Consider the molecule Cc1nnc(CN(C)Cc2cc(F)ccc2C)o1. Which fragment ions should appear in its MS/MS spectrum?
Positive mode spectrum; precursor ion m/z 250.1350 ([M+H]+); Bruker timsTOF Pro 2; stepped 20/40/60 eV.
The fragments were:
>30%: [123.0619 [C8H8F+]]
5-30%: [136.0582 [C8H7FN+], 166.1006]
<5%: [77.0369, 90.0454, 199.1120]
CCS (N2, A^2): 155.8
